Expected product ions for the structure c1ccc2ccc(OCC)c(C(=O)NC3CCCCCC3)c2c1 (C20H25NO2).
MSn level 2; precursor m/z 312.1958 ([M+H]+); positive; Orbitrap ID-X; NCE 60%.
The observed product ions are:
30-100%:
171.0441 [C11H7O2+]
5-30%:
55.0540 [C4H7+] 115.0539 [C9H7+] 143.0489 [C10H7O+] 181.0648 [C13H9O+] 199.0756 [C13H11O2+]
